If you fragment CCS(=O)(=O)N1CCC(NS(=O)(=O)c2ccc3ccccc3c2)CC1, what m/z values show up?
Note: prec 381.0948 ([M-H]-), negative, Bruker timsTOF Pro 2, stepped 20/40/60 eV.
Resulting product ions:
63.963 2
93.002 3
127.056 7
141.071 7
142.067 9
143.050 2
168.082 6
191.018 11
206.028 4
225.140 6
232.045 11
289.103 56
381.095 100
CCS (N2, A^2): 192.0
